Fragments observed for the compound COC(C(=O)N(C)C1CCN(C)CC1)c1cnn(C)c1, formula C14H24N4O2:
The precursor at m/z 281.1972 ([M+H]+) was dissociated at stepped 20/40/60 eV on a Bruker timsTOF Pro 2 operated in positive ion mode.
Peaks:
strong (>30%): 96.082 [C6H10N+]
medium (5-30%): 81.058 [C5H7N+] 94.066 [C6H8N+] 249.172 [C13H21N4O+]
weak (<5%): 80.050 [C5H6N+] 84.081 [C5H10N+] 95.062 [C5H7N2+] 98.097 [C6H12N+] 125.072 [C6H9N2O+] 281.198 [C14H25N4O2+]
